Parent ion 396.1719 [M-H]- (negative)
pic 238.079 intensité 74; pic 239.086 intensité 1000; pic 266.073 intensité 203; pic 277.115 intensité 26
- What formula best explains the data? C22H24FN3O3
- Formula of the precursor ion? C22H23FN3O3-
- Proposed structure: COCC1(C(=O)Nc2ccc3[nH]c(Cc4ccc(F)cc4)nc3c2)CCOCC1
- Instrument: Bruker timsTOF Pro 2
- Collision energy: 60 eV
- Collision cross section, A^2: 228.2
